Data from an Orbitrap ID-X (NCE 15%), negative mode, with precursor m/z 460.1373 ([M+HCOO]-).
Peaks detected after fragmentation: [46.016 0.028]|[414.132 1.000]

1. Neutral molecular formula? C21H17N7O3
2. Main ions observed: 414.132 C21H16N7O3-
3. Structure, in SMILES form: Cc1c(C(=O)Nc2cccc(C(=O)Nc3ccncc3)c2)cnn1-c1ccc(=O)[nH]n1
